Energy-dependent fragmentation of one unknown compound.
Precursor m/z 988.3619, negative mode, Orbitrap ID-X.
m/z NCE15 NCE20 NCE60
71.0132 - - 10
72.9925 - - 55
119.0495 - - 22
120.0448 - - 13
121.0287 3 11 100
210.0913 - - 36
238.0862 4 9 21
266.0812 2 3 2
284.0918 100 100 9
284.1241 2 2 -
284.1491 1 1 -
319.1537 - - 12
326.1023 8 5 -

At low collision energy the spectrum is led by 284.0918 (C16H14NO4-); at high energy, 121.0287 (C7H5O2-) takes over.
1. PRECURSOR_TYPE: [M+HCOO]-
2. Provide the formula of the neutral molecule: C50H57NO17
3. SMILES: CC(=O)OC12COC1CC(OC1OCC(O)C(O)C1O)C1(C)C(=O)C(O)C3=C(C)C(OC(=O)C(O)C(NC(=O)c4ccccc4)c4ccccc4)CC(O)(C(OC(=O)c4ccccc4)C21)C3(C)C
4. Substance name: 10-Deacetyl-7-xylosyl Paclitaxel
